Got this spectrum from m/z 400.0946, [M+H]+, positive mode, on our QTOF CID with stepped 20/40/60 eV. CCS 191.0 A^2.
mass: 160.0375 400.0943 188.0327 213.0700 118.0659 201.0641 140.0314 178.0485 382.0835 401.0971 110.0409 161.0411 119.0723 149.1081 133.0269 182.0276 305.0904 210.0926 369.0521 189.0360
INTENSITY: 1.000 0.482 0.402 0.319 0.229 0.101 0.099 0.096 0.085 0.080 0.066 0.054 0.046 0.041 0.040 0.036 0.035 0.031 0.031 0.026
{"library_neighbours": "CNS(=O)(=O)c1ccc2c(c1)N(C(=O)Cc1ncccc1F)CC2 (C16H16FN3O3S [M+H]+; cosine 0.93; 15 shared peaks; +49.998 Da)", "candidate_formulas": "C17H16F3N3O3S (+2.2 ppm), C9H15ClF5N7O3 (+7.1 ppm), C15H24F2NO3PS2 (-7.5 ppm), C15H15F6N3OS (+8.3 ppm), C15H10FN9O4 (+8.4 ppm); 189 CHNOPSFCl formulas within 10 ppm", "formula": "C17H16F3N3O3S", "smiles": "CNS(=O)(=O)c1ccc2c(c1)N(C(=O)Cc1cccc(C(F)(F)F)n1)CC2"}
